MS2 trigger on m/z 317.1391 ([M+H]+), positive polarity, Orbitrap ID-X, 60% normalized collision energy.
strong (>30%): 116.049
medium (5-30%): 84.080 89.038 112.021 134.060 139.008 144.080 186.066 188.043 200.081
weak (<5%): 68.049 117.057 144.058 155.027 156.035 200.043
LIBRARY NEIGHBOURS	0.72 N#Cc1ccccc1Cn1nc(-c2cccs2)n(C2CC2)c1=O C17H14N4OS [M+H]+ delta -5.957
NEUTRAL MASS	316.1324
CANDIDATE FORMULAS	C15H21FO6 (-1.2 ppm), C19H16N4O (-1.9 ppm), C16H25FOS2 (-4.0 ppm); 23 CHNOPSFCl formulas within 5 ppm
FORMULA	C19H16N4O
SMILES	N#Cc1ccccc1Cn1nc(C2CC2)n(-c2ccccc2)c1=O
